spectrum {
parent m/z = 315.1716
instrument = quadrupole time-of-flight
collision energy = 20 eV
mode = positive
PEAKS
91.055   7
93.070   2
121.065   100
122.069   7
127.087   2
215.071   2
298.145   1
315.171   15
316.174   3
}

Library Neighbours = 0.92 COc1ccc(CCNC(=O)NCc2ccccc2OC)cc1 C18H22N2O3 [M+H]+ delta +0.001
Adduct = [M+H]+
Neutral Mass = 314.1630
Formula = C18H22N2O3
Fragments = 121.065 C8H9O+; 91.055 C7H7+
Diagnostic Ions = 91.055 = benzyl/tropylium
Smiles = C1CC(NCc2ccccc2OC)CCN1C(=O)c1ccco1
